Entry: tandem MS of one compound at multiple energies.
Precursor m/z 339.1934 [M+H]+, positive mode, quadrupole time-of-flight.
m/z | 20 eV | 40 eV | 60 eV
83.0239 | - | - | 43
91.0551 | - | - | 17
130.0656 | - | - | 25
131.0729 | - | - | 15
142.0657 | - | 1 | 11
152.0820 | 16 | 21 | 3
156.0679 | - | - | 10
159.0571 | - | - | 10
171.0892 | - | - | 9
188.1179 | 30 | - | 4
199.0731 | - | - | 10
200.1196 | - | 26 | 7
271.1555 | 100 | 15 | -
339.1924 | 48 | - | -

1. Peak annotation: 152.0820 C7H10N3O+, 142.0657 C10H8N+, 91.0551 C7H7+, 83.0239 C3H3N2O+
2. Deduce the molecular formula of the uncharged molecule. C18H22N6O
3. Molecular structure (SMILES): c1(NC(=O)NCCCn2ccnc2)cc(-c2ccccc2C)nn1C
